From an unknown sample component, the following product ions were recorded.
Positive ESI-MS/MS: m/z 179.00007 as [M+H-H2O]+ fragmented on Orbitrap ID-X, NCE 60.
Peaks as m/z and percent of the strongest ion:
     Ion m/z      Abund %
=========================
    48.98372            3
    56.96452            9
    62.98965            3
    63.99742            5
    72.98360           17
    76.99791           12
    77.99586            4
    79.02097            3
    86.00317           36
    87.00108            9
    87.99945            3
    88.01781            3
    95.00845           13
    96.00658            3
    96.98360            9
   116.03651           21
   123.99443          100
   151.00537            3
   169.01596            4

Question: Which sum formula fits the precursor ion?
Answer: C8H4ClN2O+
Question: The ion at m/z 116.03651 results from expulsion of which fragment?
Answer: CClO
Question: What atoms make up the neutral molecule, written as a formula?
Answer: C8H5ClN2O2
Question: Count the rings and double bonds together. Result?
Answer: 7
Question: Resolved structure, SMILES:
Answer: O=C(O)c1ncn2cc(Cl)ccc12
Question: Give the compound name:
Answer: 6-Chloroimidazo[1,5-a]pyridine-1-carboxylic acid
